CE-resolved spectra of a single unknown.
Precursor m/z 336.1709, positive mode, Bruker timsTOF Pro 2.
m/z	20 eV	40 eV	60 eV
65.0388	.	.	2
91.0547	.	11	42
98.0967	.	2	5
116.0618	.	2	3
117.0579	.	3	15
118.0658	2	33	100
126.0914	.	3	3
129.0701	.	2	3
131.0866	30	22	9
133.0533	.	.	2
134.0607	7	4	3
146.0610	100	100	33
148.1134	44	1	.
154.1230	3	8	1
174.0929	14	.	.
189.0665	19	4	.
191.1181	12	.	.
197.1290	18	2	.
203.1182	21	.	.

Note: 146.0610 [C9H8NO+] is the top peak at low CE, replaced by 118.0658 [C8H8N+] once the energy is high.
- which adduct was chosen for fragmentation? [M+H]+
- Peak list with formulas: 203.1182 C12H15N2O+; 191.1181 C11H15N2O+; 189.0665 C10H9N2O2+; 174.0929 C11H12NO+; 148.1134 C10H14N+; 146.0610 C9H8NO+; 131.0866 C10H11+; 118.0658 C8H8N+
- Which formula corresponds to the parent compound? C20H21N3O2
- Connectivity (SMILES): O=C1Cc2cc(CNC(=O)NCC3CC3c3ccccc3)ccc2N1
